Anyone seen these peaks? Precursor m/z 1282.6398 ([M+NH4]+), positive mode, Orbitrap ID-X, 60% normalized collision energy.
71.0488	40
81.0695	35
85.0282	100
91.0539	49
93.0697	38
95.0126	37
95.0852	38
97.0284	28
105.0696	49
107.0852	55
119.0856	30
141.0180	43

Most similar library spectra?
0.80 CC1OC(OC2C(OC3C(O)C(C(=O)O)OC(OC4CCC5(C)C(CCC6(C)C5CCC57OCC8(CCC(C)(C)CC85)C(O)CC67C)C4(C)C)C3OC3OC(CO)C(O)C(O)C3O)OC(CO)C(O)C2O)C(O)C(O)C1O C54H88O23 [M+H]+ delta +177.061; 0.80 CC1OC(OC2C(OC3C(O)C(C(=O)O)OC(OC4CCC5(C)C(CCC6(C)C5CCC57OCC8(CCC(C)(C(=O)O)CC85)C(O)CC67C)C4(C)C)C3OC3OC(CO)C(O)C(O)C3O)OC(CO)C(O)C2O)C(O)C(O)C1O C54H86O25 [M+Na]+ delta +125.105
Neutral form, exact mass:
1264.6088
MolecularFormula:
C60H96O28
Main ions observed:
141.0180 C6H5O4+, 95.0852 C7H11+, 95.0126 C5H3O2+, 93.0697 C7H9+, 91.0539 C7H7+, 85.0282 C4H5O2+, 81.0695 C6H9+, 71.0488 C4H7O+
Assigned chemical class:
Terpene glycosides
SMILES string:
CC(=O)OC1C(OC(=O)C(C)C)C2(CO)C(CC1(C)C)C1=CCC3C4(C)CCC(OC5OC(C)C(OC6OC(C(=O)O)C(O)C(OC7OC(CO)C(O)C(O)C7OC7OC(CO)C(O)C(O)C7O)C6O)C(O)C5O)C(C)(C)C4CCC3(C)C1(C)C(O)C2O
